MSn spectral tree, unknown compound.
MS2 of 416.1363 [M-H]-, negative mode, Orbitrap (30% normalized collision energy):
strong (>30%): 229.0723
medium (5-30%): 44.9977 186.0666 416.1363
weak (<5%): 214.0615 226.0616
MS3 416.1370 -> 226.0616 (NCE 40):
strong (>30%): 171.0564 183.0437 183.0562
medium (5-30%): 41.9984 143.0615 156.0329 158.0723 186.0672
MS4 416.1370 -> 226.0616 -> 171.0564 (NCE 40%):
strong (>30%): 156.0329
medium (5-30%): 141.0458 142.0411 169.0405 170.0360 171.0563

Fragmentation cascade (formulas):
C22H18N5O4- -(C10H10N2O2)-> C12H8N3O2- -(C2HNO)-> C10H7N2O-
Formula: C22H19N5O4
Smiles: CC1(c2cccc(-c3noc(CN4CCc5ccccc5C4=O)n3)c2)NC(=O)NC1=O
